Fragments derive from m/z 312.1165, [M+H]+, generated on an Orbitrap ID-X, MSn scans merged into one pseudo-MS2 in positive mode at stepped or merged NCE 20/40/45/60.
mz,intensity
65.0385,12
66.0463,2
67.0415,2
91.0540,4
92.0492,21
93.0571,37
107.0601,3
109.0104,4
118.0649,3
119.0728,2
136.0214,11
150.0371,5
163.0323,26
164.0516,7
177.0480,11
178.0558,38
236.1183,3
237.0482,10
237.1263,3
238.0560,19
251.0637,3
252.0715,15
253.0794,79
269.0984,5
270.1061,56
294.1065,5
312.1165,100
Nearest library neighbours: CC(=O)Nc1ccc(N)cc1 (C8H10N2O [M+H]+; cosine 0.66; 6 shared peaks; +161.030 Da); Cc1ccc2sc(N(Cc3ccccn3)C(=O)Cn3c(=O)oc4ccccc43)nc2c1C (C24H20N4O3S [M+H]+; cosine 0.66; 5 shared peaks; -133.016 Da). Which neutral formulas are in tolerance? C17H17N3OS (0.0 ppm), C9H21N5O3S2 (+2.1 ppm), C14H15F2N3O3 (+3.5 ppm), C11H20Cl2FN5 (+4.0 ppm); 18 CHNOPSFCl formulas within 5 ppm. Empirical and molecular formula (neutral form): C17H17N3OS. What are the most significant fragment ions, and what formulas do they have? 270.1061 C15H16N3S+; 253.0794 C15H13N2S+; 252.0715 C15H12N2S+; 238.0560 C14H10N2S+; 178.0558 C9H10N2S+; 177.0480 C9H9N2S+; 93.0571 C6H7N+; 92.0492 C6H6N+. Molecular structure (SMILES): CC(=O)N(Cc1cccnc1)c1nc2cc(C)c(C)cc2s1.
